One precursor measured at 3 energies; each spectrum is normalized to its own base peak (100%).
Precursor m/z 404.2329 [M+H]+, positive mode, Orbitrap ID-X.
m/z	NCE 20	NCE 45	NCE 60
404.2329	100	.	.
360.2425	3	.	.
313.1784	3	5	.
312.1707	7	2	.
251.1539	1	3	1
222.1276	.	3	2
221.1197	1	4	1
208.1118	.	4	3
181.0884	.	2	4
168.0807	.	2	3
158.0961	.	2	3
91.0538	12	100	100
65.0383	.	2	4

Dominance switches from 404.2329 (C25H30N3O2+) to 91.0538 (C7H7+) across the collision energy range.
FORMULA	C25H29N3O2
CLASS	Indoloquinolines
SMILES	CN1CC(CNC(=O)OCc2ccccc2)CC2c3cccc4c3c(cn4C)CC21
NAME	metergoline
